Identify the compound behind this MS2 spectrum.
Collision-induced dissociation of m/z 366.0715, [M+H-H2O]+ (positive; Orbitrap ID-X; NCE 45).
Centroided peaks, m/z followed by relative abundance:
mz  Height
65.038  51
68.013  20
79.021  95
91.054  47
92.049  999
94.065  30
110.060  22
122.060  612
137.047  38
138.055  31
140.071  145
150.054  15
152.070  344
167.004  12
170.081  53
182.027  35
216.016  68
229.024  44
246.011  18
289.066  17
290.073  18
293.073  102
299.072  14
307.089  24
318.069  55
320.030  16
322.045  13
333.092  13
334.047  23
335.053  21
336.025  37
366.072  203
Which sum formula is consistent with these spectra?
C16H15F2N3O4S
SMILES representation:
COc1ccnc(C[S+]([O-])c2nc3ccc(OC(F)F)cc3[nH]2)c1OC
Compound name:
pantoprazole
